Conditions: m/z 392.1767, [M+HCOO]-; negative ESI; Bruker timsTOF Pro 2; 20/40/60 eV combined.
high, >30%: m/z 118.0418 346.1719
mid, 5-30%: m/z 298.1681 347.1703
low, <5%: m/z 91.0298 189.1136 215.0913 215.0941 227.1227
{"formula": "C17H25N5OS", "smiles": "CSC1CCC(NC(=O)NC(c2nnc3ccccn23)C(C)C)C1"}
